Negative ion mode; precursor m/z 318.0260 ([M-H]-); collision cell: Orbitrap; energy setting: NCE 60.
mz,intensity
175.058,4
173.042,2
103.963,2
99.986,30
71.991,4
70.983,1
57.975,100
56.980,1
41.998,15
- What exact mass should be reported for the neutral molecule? 319.0337
- What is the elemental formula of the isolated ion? C15H12NO3S2-
- Main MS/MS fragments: 175.058 C11H11S-, 99.986 C3H2NOS-, 71.991 C2H2NS-, 57.975 CNS-, 41.998 CNO-
- Deduce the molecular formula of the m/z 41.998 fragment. CNO-
- what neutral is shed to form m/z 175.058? C4HNO3S
- What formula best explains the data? C15H13NO3S2
- What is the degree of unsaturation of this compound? 10
- What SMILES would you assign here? c1ccc(C=C(C)C=C2SC(=S)N(CC(=O)O)C2=O)cc1
- Identified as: Epalrestate
